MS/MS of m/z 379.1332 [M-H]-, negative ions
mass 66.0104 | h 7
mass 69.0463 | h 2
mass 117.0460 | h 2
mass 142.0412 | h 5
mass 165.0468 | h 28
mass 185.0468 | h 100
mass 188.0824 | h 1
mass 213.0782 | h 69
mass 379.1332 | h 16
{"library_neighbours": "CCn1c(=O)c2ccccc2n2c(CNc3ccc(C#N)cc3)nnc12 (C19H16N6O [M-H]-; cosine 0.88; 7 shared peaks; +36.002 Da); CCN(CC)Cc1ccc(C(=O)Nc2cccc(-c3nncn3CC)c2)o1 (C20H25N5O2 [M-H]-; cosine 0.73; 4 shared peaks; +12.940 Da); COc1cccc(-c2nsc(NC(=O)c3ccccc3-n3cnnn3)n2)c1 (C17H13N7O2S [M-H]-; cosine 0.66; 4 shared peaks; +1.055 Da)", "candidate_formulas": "C16H26FO7P (+1.2 ppm), C19H17FN6O2 (+2.0 ppm), C11H22ClFN10S (-4.6 ppm); 117 CHNOPSFCl formulas within 10 ppm", "formula": "C19H17FN6O2", "precursor_ion": "C19H16FN6O2-", "fragments": "213.0782 C11H9N4O-; 185.0468 C9H5N4O-; 165.0468 C8H6FN2O-", "smiles": "CCn1c(=O)c2ccccc2n2c(CNc3ccc(C(N)=O)c(F)c3)nnc12", "instrument": "Bruker timsTOF Pro 2", "collision_energy": "stepped 20/40/60 eV", "ccs": "191.1"}
